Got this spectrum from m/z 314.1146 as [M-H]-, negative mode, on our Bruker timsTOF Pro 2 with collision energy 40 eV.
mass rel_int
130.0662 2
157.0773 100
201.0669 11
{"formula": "C16H17N3O4", "precursor_ion": "C16H16N3O4-", "fragments": "157.0773 C10H9N2-", "smiles": "Cc1cnn(-c2ccc(C(=O)N3CCOCC3C(=O)O)cc2)c1"}
